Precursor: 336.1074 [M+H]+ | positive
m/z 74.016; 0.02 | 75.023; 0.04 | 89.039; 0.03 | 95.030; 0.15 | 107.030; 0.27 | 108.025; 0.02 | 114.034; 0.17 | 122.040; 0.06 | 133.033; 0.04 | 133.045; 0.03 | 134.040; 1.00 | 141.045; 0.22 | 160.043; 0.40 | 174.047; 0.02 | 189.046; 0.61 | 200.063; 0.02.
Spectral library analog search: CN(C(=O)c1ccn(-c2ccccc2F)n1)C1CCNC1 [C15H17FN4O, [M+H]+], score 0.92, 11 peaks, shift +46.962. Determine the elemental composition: C15H12F3N5O. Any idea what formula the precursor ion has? C15H13F3N5O+. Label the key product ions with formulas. 189.046 C10H6FN2O+; 141.045 C6H6FN2O+; 75.023 C6H3+. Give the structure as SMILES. O=C(Nc1cnn(CC(F)F)c1)c1ccn(-c2ccccc2F)n1. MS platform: Bruker timsTOF Pro 2. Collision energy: 60 eV. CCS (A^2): 182.2.
